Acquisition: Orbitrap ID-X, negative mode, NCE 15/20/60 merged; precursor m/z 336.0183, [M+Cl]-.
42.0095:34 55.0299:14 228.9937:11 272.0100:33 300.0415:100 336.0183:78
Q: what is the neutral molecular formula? C11H13Cl2N5O
Major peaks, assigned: 300.0415 C11H12Cl2N5O-, 272.0100 C9H8Cl2N5O-
In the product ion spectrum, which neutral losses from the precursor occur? ClH (hydrogen chloride) to 300.0415
Degree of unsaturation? 7
Putative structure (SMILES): CCOc1c(Cl)cc(Cl)cc1CNc1nnnn1C
